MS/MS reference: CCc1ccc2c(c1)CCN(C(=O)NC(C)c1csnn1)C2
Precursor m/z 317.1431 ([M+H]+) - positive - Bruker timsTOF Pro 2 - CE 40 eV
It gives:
major (> 30 %) | 160.0760 [C10H10NO+] / 145.1015 [C11H13+] / 188.1074 [C12H14NO+] / 142.0656 [C10H8N+] / 170.0971 [C12H12N+] / 117.0702 [C9H9+] / 162.1281 [C11H16N+]
moderate (5–30 %) | 105.0704 [C8H9+] / 159.0682 [C5H11N4S+] / 133.1017 [C10H13+] / 130.0782 [C10H10+] / 173.0841 [C6H13N4S+] / 143.0858 [C11H11+] / 85.0112 / 115.0550 [C9H7+] / 134.1002
